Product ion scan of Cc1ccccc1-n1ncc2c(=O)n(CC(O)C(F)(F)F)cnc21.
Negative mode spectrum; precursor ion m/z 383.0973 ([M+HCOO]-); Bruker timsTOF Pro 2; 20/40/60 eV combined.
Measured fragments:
#m/z,norm. int.
337.093,0.15
267.089,1.00
239.094,0.24
225.079,0.83
223.100,0.08
222.092,0.03
182.073,0.05
155.061,0.12
